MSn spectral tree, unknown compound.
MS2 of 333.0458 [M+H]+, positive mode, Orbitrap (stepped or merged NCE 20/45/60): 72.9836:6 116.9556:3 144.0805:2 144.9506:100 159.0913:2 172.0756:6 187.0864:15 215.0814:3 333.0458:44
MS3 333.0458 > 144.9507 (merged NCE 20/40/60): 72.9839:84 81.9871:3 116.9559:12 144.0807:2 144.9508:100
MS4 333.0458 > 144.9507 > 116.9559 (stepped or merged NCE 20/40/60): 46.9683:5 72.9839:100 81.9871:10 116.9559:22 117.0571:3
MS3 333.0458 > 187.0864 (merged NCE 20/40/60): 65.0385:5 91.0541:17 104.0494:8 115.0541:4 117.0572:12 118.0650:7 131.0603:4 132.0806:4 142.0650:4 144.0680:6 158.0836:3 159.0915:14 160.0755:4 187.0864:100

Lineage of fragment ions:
C16H14ClN2O2S+ -(C11H12N2O)-> C5H2ClOS+ -(CO)-> C4H2ClS+
C16H14ClN2O2S+ -(C5H3ClOS)-> C11H11N2O+
Which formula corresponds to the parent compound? C16H13ClN2O2S. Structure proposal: Cc1coc(-c2cc(NC(=O)c3ccc(Cl)s3)ccc2C)n1.
